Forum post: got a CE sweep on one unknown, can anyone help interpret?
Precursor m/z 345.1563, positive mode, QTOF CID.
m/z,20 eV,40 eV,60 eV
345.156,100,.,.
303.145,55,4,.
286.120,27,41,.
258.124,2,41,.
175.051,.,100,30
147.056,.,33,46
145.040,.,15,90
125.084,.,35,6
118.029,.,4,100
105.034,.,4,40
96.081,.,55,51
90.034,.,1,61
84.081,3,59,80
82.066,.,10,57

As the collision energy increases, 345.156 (C17H21N4O4+) gives way to 118.029 (C7H4NO+) as the dominant ion.
ADDUCT	[M+H]+
FRAGMENTS	303.145 C15H19N4O3+, 286.120 C15H16N3O3+, 258.124 C14H16N3O2+, 175.051 C9H7N2O2+, 147.056 C8H7N2O+, 145.040 C8H5N2O+, 118.029 C7H4NO+, 105.034 C7H5O+
FORMULA	C17H20N4O4
SMILES	CC(=O)NC1CCCN(C(=O)COc2ccc(-c3nnco3)cc2)C1
